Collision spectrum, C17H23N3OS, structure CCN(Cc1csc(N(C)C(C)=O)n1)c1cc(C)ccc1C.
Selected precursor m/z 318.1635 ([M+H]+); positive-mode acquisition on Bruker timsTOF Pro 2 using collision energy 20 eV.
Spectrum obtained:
strong (>30%): 169.044 [C7H9N2OS+]
medium (5-30%): 127.033 [C5H7N2S+] 128.017 186.128 318.164 [C17H24N3OS+]
weak (<5%): 148.113 [C10H14N+] 149.120 [C10H15N+] 276.153 [C15H22N3S+]
Collision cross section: 176.1
